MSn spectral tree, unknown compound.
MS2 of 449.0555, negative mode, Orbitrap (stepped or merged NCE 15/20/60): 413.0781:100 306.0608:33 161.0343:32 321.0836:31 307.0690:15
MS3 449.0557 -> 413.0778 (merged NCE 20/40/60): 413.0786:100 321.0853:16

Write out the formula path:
C18H17ClF3N2O4S- -(ClH)-> C18H16F3N2O4S-
- Adduct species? [M+Cl]-
- Which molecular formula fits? C18H17F3N2O4S
- SMILES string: COc1ccc(N2CCCS2(=O)=O)cc1NC(=O)c1cccc(C(F)(F)F)c1
